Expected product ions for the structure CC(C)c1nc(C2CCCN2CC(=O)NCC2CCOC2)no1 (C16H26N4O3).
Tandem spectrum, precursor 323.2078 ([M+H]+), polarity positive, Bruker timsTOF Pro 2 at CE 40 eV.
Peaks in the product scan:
[70.065 3](C4H8N+) [82.065 100](C5H8N+) [84.081 22](C5H10N+) [110.060 3](C6H8NO+) [139.087 3](C7H11N2O+) [194.129 3](C10H16N3O+) [211.145 84](C11H19N2O2+)
Collision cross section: 181.2
